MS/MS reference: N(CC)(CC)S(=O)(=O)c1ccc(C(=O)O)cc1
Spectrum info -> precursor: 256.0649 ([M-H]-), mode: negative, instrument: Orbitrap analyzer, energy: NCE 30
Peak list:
**>30%** 136.0435 / 139.9934 / 184.0435
**5-30%** 63.9620 / 64.9698 / 141.0014 / 212.0744
**<5%** 256.0648
